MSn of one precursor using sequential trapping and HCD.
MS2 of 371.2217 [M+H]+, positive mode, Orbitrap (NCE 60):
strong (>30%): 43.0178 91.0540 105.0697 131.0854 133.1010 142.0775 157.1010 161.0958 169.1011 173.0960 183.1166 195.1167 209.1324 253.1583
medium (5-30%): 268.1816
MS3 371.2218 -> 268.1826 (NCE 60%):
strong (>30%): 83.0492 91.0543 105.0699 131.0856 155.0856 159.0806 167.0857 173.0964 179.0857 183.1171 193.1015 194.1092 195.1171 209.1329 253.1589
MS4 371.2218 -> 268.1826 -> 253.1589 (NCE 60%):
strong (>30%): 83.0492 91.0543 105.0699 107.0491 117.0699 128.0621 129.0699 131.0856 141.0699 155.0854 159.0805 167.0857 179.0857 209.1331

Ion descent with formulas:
C23H31O4+ -(C4H7O3)-> C19H24O+ -(CH3)-> C18H21O+
- Molecular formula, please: C23H30O4
- What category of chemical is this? Pregnane steroids
- So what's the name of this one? Nomegestrol acetate
- Structural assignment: CC(=O)OC1(C(C)=O)CCC2C3C=C(C)C4=CC(=O)CCC4C3CCC21C
